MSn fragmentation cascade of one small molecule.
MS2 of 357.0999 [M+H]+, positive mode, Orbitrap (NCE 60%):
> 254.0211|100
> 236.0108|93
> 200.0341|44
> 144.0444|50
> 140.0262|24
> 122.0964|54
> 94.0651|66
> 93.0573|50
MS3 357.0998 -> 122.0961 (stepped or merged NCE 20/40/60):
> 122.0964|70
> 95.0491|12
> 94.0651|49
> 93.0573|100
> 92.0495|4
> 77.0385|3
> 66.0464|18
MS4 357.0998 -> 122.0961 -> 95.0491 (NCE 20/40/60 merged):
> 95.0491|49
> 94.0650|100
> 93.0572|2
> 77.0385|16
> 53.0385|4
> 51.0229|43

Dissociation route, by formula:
C19H18ClN2O3+ -(C11H6ClNO3)-> C8H12N+
Formula: C19H17ClN2O3
Smiles: CCN(C(=O)c1c(O)c2c(Cl)cccc2n(C)c1=O)c1ccccc1
Name: Laquinimod
